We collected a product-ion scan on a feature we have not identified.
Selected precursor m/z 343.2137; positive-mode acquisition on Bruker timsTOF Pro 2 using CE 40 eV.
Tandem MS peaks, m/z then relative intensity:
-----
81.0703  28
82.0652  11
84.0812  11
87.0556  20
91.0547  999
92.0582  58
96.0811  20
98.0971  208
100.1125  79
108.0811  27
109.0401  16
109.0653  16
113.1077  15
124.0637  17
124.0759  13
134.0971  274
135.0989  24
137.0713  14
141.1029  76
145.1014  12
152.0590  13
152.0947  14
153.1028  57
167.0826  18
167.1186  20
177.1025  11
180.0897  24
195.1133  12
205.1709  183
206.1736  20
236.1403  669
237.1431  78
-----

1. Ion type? [M+H]+
2. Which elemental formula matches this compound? C19H26N4O2
3. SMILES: Cc1noc(C)c1NC(=O)N1CCN(Cc2ccccc2)C(C)(C)C1
